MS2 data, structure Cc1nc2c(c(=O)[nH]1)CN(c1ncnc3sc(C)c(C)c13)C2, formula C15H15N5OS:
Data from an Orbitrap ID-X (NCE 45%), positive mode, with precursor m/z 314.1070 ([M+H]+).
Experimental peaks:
97.0760:14[C5H9N2+] 107.0603:94[C6H7N2+] 124.0869:34[C6H10N3+] 125.0709:16[C6H9N2O+] 135.0552:20[C7H7N2O+] 152.0818:81[C7H10N3O+] 163.0325:46[C8H7N2S+] 165.0481:25[C8H9N2S+] 180.0591:26[C8H10N3S+] 190.0434:37[C9H8N3S+] 218.0749:19 228.0591:100 242.0748:14 245.0857:54 256.0540:42 264.1007:12 269.0857:41 286.1125:30[C14H16N5S+] 297.0808:67[C15H13N4OS+] 314.1072:51[C15H16N5OS+]
